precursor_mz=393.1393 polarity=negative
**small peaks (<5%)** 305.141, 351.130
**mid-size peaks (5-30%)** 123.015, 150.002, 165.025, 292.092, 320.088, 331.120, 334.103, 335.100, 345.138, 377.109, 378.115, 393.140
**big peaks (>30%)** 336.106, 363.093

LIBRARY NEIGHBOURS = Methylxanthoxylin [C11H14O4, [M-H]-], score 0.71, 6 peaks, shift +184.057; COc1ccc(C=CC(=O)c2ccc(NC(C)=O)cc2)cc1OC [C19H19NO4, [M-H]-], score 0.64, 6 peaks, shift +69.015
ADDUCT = [M-H]-
NEUTRAL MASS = 394.1463
FORMULA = C21H22N4O2S
FRAGMENTS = 377.109 C20H17N4O2S-, 363.093 C19H15N4O2S-, 335.100 C18H15N4OS-, 334.103 C19H16N3OS-, 331.120 C19H15N4O2-
SMILES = CSc1cc(C(=O)Nc2cc(-c3ccccc3C)nn2C)ccc1NC(C)=O
INSTRUMENT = Bruker timsTOF Pro 2
COLLISION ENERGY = 40 eV
CCS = 206.8
